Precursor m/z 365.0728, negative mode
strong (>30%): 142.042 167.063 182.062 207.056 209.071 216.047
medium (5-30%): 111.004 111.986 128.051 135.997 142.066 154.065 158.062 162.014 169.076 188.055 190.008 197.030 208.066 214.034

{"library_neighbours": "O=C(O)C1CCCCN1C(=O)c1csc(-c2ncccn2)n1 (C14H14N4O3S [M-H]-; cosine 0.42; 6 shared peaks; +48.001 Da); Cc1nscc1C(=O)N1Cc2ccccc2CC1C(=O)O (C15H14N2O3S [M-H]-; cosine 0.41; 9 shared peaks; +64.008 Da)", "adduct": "[M-H]-", "candidate_formulas": "C18H14N4O3S (+3.9 ppm), C17H13F3N2O4 (-7.3 ppm), C12H11FN8O5 (-9.7 ppm); 151 CHNOPSFCl formulas within 10 ppm", "formula": "C18H14N4O3S", "name": "2-[2-(pyrimidin-2-yl)-1,3-thiazole-4-carbonyl]-1,2,3,4-tetrahydroisoquinoline-3-carboxylic acid", "smiles": "O=C(O)C1Cc2ccccc2CN1C(=O)c1csc(-c2ncccn2)n1", "instrument": "Bruker timsTOF Pro 2", "collision_energy": "60 eV", "ccs": "193.5"}
